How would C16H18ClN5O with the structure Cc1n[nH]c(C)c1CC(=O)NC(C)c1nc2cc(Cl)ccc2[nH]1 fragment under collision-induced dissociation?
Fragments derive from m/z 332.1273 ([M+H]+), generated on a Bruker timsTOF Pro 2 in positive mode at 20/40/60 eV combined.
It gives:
**low (up to 5%)** 68.050, 116.050, 118.053, 137.071, 153.022
**mid (5 to 30%)** 99.000, 126.011, 143.060, 144.068, 154.098, 196.064
**high (over 30%)** 109.076, 179.038, 332.128
